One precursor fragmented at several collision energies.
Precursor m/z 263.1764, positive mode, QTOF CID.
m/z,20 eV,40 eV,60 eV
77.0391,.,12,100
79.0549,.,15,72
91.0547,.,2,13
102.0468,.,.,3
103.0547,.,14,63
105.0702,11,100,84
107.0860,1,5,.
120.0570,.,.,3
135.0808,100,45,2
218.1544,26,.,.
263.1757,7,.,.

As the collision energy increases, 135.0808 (C9H11O+) gives way to 77.0391 (C6H5+) as the dominant ion.
- Fragmented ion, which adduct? [M+H]+
- Product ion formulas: 218.1544 C14H20NO+, 135.0808 C9H11O+, 105.0702 C8H9+, 103.0547 C8H7+, 91.0547 C7H7+, 79.0549 C6H7+, 77.0391 C6H5+
- Which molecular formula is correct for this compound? C15H22N2O2
- Candidate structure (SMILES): COc1cccc(CNC2(C(N)=O)CCCC2)c1C
